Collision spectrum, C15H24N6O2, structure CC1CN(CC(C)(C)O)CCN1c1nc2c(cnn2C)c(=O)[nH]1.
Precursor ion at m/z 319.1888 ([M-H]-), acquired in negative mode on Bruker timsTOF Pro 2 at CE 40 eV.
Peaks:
319.190, 36 [C15H23N6O2-]; 279.158, 23 [C12H19N6O2-]; 261.148, 25 [C12H17N6O-]; 247.131, 4 [C11H15N6O-]; 206.105, 8 [C9H12N5O-]; 204.089, 20 [C9H10N5O-]; 192.089, 9 [C8H10N5O-]; 190.074, 100 [C8H8N5O-]; 188.057, 5 [C8H6N5O-]; 178.073, 8 [C7H8N5O-]; 177.065, 3; 176.058, 3 [C7H6N5O-]; 164.058, 69 [C6H6N5O-]; 149.048, 4 [C6H5N4O-]; 148.052, 5; 138.104, 5
